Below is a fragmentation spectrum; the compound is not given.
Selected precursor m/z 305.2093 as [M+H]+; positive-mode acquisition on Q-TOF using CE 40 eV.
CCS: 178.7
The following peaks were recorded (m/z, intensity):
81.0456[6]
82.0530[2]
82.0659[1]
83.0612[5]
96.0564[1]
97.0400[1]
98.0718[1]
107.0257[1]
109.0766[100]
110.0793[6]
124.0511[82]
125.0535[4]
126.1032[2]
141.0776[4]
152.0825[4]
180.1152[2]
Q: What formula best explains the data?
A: C15H24N6O
Q: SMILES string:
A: n1cc(C(C)NC(=O)Nc2cnn(C(C)CC)c2C)cn1C
